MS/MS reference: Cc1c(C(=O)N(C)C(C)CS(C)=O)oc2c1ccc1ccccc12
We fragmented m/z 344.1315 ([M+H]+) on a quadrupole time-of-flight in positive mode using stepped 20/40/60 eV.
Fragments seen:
280.1348=100
209.0607=40
153.0706=27
152.0630=10
165.0707=2
CCS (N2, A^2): 179.7
